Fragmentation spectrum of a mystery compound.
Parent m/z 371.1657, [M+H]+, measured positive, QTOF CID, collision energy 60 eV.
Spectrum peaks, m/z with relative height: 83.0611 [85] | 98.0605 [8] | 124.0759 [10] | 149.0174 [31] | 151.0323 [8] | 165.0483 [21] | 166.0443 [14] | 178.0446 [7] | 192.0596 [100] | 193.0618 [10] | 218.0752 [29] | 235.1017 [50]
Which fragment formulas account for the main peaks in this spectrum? 235.1017 C11H15N4S+, 218.0752 C11H12N3S+, 192.0596 C9H10N3S+, 149.0174 C7H5N2S+, 83.0611 C4H7N2+. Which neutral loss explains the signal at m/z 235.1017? C7H8N2O. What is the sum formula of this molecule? C18H22N6OS. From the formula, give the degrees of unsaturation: 11. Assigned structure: Cc1cnn(CCC(=O)N2CCN(c3ncnc4sc(C)cc34)CC2)c1.
